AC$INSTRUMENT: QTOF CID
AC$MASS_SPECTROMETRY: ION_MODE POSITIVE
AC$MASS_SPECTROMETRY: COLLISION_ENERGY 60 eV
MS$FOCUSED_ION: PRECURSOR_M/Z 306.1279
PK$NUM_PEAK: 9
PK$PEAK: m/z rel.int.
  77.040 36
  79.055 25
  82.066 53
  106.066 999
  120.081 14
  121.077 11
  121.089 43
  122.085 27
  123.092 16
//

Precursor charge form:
[M+H]+
Deduce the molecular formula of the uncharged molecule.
C15H19N3O2S
Proposed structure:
CCc1ccccc1NS(=O)(=O)c1cn2c(n1)CCCC2
